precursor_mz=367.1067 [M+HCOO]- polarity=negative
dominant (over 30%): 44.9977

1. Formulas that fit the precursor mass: C16H19ClN2O3 (+0.2 ppm), C10H20F2O9 (+3.0 ppm), C13H20ClFN2O4 (-3.3 ppm), C10H20ClN6O2P (+3.4 ppm), C11H19ClF4N2O2 (+4.3 ppm); 30 CHNOPSFCl formulas within 5 ppm
2. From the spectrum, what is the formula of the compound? C16H19ClN2O3
3. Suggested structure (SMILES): CNC(=O)C1CN(C(=O)c2c(Cl)cccc2OCC2CC2)C1
4. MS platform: Orbitrap ID-X
5. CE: NCE 60%
